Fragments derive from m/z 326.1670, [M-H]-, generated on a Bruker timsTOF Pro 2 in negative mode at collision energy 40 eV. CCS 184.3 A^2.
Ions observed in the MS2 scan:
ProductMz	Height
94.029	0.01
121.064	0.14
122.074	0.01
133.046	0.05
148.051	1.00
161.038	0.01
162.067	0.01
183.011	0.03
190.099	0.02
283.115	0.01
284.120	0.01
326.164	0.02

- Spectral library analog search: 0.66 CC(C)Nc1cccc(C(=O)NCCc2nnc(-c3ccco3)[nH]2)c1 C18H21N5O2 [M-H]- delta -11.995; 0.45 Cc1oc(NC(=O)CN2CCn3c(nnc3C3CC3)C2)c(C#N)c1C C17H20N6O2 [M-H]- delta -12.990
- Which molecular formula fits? C19H22FN3O
- The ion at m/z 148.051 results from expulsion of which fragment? C12H15F
- So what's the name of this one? N-[5-cyclopropyl-1-(propan-2-yl)-1H-pyrazol-4-yl]-5-fluoro-2,3-dihydro-1H-indene-1-carboxamide
- Annotation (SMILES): CC(C)n1ncc(NC(=O)C2CCc3cc(F)ccc32)c1C1CC1
